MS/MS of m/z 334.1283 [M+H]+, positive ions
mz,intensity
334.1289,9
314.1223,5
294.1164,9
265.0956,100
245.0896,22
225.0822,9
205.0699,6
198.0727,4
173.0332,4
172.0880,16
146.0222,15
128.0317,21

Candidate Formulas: C16H14F3N5 (+2.7 ppm), C11H25Cl2N3O4 (-3.6 ppm), C10H17ClFN9O (-5.5 ppm); 56 CHNOPSFCl formulas within 10 ppm
Formula: C16H14F3N5
Fragments: 265.0956 C14H12F3N2+, 245.0896 C14H11F2N2+, 128.0317 C6H4F2N+
Groups: benzene ring; pyridine; trifluoromethyl
Smiles: FC(F)(F)c1cccnc1NCc1cccc(Cn2cncn2)c1
Name: N-({3-[(1H-1,2,4-triazol-1-yl)methyl]phenyl}methyl)-3-(trifluoromethyl)pyridin-2-amine
Instrument: Bruker timsTOF Pro 2
Collision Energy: stepped 20/40/60 eV
Ccs: 168.3
